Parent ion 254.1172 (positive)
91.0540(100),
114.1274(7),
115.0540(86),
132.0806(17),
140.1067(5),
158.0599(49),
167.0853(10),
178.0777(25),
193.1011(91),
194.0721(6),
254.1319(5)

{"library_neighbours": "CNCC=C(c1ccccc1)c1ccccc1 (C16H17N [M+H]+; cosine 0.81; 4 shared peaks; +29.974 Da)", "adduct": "[M+H]+", "neutral_mass": "253.1103", "candidate_formulas": "C16H15NO2 (-1.4 ppm), C11H15F4NO (+3.7 ppm), C9H15N7S (-4.1 ppm), C9H12FN7O (+4.7 ppm); 9 CHNOPSFCl formulas within 5 ppm", "formula": "C16H15NO2", "smiles": "O=C1NC(C(c2ccccc2)c2ccccc2)CO1", "instrument": "Orbitrap ID-X", "collision_energy": "NCE 30"}
